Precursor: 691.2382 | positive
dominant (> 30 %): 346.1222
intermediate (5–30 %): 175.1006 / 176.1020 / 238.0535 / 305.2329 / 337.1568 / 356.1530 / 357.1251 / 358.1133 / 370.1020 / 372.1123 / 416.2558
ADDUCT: [2M+H]+
FORMULA: C17H19N3O3S
FRAGMENTS: 346.1222 C17H20N3O3S+, 238.0535 C11H12NO3S+
GROUPS: lactam, sulfonamide, benzene ring, pyridine
SMILES: C1CCN(c2ccc(S(=O)(=O)Nc3ccc(C)cn3)c(C)c2)C1=O
INSTRUMENT: Bruker timsTOF Pro 2
COLLISION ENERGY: stepped 20/40/60 eV
CCS: 246.5
